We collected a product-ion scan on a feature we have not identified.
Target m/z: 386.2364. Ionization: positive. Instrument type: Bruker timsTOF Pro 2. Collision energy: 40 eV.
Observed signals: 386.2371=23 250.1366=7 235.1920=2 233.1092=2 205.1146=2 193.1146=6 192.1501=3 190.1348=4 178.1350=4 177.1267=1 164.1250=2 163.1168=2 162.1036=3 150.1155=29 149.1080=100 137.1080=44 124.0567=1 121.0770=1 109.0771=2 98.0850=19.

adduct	[M+H]+
formula	C21H28FN5O
smiles	Cc1nc2n(c1CN1CCN(C(C(N)=O)c3ccc(F)cc3)CC1)CCCC2
